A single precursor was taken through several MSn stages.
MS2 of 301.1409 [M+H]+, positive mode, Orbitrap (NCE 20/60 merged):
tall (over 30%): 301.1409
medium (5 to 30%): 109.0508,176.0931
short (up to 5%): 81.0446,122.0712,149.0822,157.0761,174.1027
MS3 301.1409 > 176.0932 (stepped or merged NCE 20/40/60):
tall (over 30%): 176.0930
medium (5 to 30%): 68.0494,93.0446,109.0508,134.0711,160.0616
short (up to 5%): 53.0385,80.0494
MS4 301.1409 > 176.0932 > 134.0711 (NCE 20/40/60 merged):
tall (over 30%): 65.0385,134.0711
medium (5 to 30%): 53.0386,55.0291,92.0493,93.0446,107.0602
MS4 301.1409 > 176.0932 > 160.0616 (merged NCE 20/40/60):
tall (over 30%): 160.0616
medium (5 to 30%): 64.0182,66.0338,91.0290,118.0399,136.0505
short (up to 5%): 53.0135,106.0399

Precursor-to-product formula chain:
C14H17N6O2+ -(C6H7NO2)-> C8H10N5+ -(CH2N2)-> C7H8N3+
C14H17N6O2+ -(C6H7NO2)-> C8H10N5+ -(CH4)-> C7H6N5+
1. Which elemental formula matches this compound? C14H16N6O2
2. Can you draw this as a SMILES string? Cc1nc2ncnn2c(N2CC3C(=O)N(C)C(=O)C3C2)c1C
